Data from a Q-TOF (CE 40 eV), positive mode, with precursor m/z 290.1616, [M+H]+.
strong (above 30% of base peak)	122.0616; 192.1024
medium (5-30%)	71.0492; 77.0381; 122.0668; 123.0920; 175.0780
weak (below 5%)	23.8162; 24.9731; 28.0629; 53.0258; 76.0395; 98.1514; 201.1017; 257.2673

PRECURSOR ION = C14H20N5O2+
FRAGMENTS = 192.1024 C11H14NO2+; 123.0920 C7H11N2+; 122.0616 C7H8NO+; 77.0381 C6H5+; 71.0492 C4H7O+
FORMULA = C14H19N5O2
RDBE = 8
NAME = 2,5-dimethyl-1-(oxolan-3-yl)-N-[(4H-1,2,4-triazol-3-yl)methyl]-1H-pyrrole-3-carboxamide
SMILES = Cc1cc(C(=O)NCc2nnc[nH]2)c(C)n1C1CCOC1
